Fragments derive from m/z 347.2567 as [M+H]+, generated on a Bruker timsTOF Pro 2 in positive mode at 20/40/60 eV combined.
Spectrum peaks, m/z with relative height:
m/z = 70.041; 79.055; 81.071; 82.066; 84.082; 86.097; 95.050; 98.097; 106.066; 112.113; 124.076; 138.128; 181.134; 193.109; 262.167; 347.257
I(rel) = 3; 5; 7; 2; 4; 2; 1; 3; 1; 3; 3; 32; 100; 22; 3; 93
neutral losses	C5H11N (piperidine) to 262.167
formula	C18H30N6O
smiles	C1CC(Cn2cncn2)CCN1C(=O)NC1CC(N2CCCCC2)C1
name	N-[3-(piperidin-1-yl)cyclobutyl]-4-[(1H-1,2,4-triazol-1-yl)methyl]piperidine-1-carboxamide
